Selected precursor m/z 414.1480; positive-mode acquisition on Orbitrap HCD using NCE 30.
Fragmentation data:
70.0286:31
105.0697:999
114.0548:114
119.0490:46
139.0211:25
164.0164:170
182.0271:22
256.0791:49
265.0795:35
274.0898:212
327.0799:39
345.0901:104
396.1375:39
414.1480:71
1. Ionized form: [M+H]+
2. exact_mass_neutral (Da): 413.1409
3. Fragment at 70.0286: C3H4NO+
4. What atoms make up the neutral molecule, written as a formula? C21H23N3O4S
5. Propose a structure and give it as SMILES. Cc1cccc(CN2N=C(C(=O)N3CCOCC3)S(=O)(=O)c3ccc(C)cc32)c1
